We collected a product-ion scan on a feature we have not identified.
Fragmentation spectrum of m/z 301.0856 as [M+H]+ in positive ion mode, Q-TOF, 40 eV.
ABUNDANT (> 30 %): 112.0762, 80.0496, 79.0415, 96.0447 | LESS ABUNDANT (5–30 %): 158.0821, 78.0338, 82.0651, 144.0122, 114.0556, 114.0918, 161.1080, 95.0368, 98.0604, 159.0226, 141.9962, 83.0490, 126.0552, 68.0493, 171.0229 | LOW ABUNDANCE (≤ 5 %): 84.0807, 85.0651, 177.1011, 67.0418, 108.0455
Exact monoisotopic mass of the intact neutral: 300.0780
Calculated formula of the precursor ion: C12H17N2O5S+
Peak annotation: 158.0821 C7H12NO3+; 144.0122 C5H6NO2S+; 112.0762 C6H10NO+; 96.0447 C5H6NO+; 82.0651 C5H8N+; 80.0496 C5H6N+; 79.0415 C5H5N+; 78.0338 C5H4N+
Can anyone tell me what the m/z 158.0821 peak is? C7H12NO3+
Precursor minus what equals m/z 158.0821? C5H5NO2S
Proposed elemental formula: C12H16N2O5S
How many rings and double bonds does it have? 6
Can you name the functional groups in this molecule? carboxylic acid, methoxy, sulfonamide, pyridine, pyrrolidine
Predicted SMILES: COCC1(C(=O)O)CCCN1S(=O)(=O)c1cccnc1
Compound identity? 2-(methoxymethyl)-1-(pyridine-3-sulfonyl)pyrrolidine-2-carboxylic acid
